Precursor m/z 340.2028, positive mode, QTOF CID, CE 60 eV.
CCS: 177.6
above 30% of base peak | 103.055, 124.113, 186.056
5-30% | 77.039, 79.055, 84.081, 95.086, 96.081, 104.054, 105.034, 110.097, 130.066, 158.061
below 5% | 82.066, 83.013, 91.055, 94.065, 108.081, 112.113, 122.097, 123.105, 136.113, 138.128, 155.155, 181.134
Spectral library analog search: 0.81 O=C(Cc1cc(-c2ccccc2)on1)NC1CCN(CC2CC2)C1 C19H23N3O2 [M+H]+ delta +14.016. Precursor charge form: [M+H]+. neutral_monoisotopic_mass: 339.1947. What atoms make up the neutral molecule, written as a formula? C20H25N3O2. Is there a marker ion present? 77.039 = phenyl. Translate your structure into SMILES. o1cc(CC(=O)N2CCCC2C2CCCN2C)nc1-c1ccccc1.
